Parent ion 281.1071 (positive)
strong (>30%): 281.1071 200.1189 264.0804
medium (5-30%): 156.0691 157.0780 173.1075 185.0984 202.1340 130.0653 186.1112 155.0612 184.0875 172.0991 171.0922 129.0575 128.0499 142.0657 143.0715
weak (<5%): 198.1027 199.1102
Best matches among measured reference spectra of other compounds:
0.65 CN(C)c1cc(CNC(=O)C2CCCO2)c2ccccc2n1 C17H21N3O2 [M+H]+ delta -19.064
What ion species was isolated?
[M+H]+
Candidate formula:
C12H16N4O2S
Major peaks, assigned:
264.0804 C12H14N3O2S+; 200.1189 C12H14N3+; 156.0691 C10H8N2+
Which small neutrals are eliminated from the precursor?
H3N (ammonia) to 264.0804
Proposed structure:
CN(C)c1cc(CNS(N)(=O)=O)c2ccccc2n1
Instrument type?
Bruker timsTOF Pro 2
Energy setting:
20/40/60 eV combined
CCS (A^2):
161.8
